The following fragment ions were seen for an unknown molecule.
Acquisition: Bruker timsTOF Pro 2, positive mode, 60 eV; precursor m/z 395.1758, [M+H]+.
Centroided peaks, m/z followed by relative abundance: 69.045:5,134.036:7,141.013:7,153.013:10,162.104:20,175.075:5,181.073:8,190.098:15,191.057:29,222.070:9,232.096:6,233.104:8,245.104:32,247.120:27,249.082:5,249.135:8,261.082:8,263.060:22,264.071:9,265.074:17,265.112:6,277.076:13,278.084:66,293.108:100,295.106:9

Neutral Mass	394.1675
Precursor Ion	C18H27N4O4S+
Fragments	293.108 C13H17N4O2S+; 277.076 C12H13N4O2S+; 265.074 C11H13N4O2S+; 263.060 C11H11N4O2S+; 261.082 C12H13N4OS+; 247.120 C12H15N4O2+; 245.104 C12H13N4O2+; 191.057 C8H7N4O2+
Formula	C18H26N4O4S
Rdbe	8
Groups	ester; thioether; pyrimidine
Smiles	Cn1c(=O)c2c(SCC(=O)OC(C)(C)C)nc(C(C)(C)C)nc2n(C)c1=O
